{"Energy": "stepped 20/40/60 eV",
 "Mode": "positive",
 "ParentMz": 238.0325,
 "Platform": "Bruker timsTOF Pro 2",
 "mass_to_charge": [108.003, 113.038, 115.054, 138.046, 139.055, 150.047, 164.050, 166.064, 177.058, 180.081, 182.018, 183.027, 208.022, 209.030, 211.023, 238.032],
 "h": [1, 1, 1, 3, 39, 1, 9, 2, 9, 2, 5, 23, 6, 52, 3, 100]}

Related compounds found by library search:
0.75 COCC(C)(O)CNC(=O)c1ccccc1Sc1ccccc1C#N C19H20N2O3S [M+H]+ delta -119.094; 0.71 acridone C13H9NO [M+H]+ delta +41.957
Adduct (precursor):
[M+H-H2O]+
Determine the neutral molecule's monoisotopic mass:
255.0354
Elemental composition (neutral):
C14H9NO2S
Suggested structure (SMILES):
N#Cc1ccc(Sc2ccccc2C(=O)O)cc1
